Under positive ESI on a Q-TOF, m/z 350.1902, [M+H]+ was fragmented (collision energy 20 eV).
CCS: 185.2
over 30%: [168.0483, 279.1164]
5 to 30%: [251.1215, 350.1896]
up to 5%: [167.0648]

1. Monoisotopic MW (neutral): 349.1824
2. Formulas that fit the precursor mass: C18H27N3O2S (+1.5 ppm), C13H22F3N7O (-2.5 ppm), C15H28ClF4NO (+9.6 ppm); 38 CHNOPSFCl formulas within 10 ppm
3. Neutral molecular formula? C18H27N3O2S
4. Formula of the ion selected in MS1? C18H28N3O2S+
5. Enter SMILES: Cc1nc(CCCC(=O)NC2(C(=O)NCC3CC3)CCCC2)cs1
